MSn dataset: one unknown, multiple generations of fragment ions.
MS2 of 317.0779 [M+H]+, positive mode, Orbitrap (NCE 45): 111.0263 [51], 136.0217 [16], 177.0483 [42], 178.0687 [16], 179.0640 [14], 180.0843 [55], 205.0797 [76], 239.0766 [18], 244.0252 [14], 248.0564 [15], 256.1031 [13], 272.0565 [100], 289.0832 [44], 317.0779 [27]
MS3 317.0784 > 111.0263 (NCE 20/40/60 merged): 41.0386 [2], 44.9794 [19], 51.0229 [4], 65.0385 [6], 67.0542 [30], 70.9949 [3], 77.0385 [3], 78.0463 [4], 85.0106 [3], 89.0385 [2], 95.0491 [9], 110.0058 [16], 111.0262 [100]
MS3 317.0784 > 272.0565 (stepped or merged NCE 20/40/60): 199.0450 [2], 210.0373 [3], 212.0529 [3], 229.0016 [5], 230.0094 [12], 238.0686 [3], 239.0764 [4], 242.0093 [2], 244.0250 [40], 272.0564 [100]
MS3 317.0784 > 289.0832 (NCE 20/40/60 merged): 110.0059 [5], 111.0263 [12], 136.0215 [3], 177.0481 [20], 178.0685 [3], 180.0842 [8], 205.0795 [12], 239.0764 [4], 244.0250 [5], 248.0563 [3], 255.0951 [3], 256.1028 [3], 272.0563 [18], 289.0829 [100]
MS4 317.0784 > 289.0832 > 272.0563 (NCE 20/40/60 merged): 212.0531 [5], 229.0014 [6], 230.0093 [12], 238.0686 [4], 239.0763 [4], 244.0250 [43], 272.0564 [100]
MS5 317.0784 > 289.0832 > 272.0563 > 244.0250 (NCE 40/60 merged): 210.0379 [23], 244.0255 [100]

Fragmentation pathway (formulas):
C16H17N2OS2+ -(C10H10N2OS)-> C6H7S+
C16H17N2OS2+ -(CH3NO)-> C15H14NS2+
C16H17N2OS2+ -(CO)-> C15H17N2S2+ -(H3N)-> C15H14NS2+ -(C2H4)-> C13H10NS2+
Formula	C16H16N2OS2
Smiles	C1CCCc2sc3c(c21)C(c1cccs1)=NC(C)C(=O)N3
